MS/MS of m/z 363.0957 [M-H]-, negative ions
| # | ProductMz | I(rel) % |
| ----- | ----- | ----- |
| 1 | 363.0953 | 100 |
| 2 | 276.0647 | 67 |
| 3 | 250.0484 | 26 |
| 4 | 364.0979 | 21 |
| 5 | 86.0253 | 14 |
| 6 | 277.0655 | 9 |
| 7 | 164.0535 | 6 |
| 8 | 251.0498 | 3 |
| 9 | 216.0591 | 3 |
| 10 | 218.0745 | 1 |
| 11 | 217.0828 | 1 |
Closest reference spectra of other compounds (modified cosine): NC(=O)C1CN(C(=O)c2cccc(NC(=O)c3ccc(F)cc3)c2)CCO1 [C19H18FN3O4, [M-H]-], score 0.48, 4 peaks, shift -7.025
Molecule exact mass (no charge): 364.1028
Candidate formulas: C16H20N4O2S2 (+0.6 ppm), C13H24ClF3N2S2 (+2.3 ppm), C17H21N2O3PS (+5.3 ppm); 130 CHNOPSFCl formulas within 10 ppm
Based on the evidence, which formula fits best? C16H20N4O2S2
Report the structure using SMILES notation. CC1CCc2c(sc3nc(SCCN4CCOC4=O)nc(N)c23)C1
Which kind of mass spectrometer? Bruker timsTOF Pro 2
Collision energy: stepped 20/40/60 eV
CCS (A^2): 188.2
